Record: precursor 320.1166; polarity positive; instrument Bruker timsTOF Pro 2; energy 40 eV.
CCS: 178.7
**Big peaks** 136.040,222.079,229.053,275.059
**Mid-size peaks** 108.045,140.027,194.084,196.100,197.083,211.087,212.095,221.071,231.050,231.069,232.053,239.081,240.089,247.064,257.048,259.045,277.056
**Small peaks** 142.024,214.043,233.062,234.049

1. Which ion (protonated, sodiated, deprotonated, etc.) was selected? [M+H]+
2. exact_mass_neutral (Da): 319.1088
3. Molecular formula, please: C16H18ClN3O2
4. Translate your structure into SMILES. Cc1ccc(C(=O)Nc2ccc(Cl)c(CN(C)C)c2)c(=O)[nH]1
5. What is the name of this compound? N-{4-chloro-3-[(dimethylamino)methyl]phenyl}-6-methyl-2-oxo-1,2-dihydropyridine-3-carboxamide
